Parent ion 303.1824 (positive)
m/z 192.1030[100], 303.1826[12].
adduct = [M+H]+
neutral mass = 302.1743
formula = C16H22N4O2
smiles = Cc1cc(C(=O)NCc2nccn2C)c(C)n1C1CCOC1
instrument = Bruker timsTOF Pro 2
collision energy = 20 eV
ccs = 178.7
